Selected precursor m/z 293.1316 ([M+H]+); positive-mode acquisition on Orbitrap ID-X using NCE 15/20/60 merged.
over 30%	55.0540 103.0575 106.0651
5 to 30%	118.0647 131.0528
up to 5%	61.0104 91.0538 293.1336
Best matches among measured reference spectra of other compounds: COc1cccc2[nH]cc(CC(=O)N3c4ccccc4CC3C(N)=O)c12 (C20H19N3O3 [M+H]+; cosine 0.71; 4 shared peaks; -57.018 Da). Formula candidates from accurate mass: C15H20N2O2S (-0.8 ppm), C13H14F2N6 (-1.6 ppm), C17H21ClO2 (+4.5 ppm); 14 CHNOPSFCl formulas within 5 ppm. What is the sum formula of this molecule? C15H20N2O2S. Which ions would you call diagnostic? 91.0538 = benzyl/tropylium. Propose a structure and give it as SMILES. c12ccccc1NC(=O)CN(C(=O)C(C)(C)CSC)C2.
